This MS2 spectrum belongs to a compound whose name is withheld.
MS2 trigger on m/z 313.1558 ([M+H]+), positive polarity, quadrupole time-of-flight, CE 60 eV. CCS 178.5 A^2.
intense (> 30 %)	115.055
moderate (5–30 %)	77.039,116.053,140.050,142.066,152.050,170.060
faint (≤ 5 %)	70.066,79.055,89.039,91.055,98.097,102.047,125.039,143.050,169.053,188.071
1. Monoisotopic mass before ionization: 312.1474
2. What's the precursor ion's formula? C18H21N2O3+
3. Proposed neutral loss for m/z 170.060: C7H13NO2
4. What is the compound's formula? C18H20N2O3
5. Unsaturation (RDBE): 10
6. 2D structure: CC1(CO)CCCN1C(=O)c1ccc(Oc2ccccc2)cn1
